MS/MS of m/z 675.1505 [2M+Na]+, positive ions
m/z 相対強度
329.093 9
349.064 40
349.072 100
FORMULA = C14H13F3N4S
PRECURSOR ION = C28H26F6N8NaS2+
INSTRUMENT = Bruker timsTOF Pro 2
COLLISION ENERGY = 40 eV
CCS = 230.4
